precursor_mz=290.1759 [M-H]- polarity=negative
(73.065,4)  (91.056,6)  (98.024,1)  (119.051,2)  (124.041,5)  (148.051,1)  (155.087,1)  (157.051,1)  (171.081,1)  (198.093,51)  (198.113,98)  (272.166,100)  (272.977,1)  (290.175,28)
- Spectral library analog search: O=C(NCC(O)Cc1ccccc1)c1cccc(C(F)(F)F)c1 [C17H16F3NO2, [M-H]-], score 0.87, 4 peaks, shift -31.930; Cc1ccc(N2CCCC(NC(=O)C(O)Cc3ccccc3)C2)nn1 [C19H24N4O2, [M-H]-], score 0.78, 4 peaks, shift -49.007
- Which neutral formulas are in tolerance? C15H27F2NS (-0.2 ppm), C17H25NO3 (-0.9 ppm), C15H24F3NO (+7.5 ppm); 11 CHNOPSFCl formulas within 10 ppm
- Candidate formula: C17H25NO3
- Sum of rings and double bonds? 6
- SMILES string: CC(C)(C)OC1CC(NC(=O)C(O)Cc2ccccc2)C1
- MS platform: Bruker timsTOF Pro 2
- CE: 20/40/60 eV combined
- Collision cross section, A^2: 181.7
